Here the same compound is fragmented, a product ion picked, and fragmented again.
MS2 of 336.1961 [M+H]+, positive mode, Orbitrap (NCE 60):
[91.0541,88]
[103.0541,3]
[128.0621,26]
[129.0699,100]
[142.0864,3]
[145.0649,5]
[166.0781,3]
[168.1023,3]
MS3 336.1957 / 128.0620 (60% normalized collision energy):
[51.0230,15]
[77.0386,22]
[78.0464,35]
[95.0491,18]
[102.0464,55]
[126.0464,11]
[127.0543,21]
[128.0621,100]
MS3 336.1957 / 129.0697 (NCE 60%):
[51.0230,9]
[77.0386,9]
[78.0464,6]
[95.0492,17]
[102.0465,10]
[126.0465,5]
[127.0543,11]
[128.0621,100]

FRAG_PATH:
C22H26NO2+, minus C12H18NO2 gives C10H8+
C22H26NO2+, minus C12H17NO2 gives C10H9+
Composition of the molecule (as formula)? C22H25NO2
Chemotaxonomic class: Benzene and substituted derivatives / Diphenylmethanes
SMILES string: O=C(O)C1CCCN(CCC=C(c2ccccc2)c2ccccc2)C1
